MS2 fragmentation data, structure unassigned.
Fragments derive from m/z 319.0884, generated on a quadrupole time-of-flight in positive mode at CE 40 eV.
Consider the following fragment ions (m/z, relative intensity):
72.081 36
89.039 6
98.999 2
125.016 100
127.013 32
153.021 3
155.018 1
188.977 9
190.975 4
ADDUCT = [M+H]+
FORMULA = C13H19ClN2O3S
RDBE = 5
GROUPS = amide; sulfonamide; benzene ring; aryl chloride
SMILES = CCCN(CC(=O)NC)S(=O)(=O)c1ccc(Cl)cc1C
